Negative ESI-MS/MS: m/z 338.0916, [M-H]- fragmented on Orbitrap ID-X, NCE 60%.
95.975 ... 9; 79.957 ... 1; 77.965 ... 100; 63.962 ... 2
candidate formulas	C12H21NO8S (+0.3 ppm), C14H18N3O5P (+1.4 ppm), C9H19ClN7O3P (+3.9 ppm); 36 CHNOPSFCl formulas within 5 ppm
formula	C12H21NO8S
fragments	95.975 H2NO3S-, 77.965 NO2S-
rdbe	3
groups	sulfonamide
smiles	C12(COS(N)(=O)=O)OCC3OC(C)(C)OC3C1OC(C)(C)O2
name	topiramate
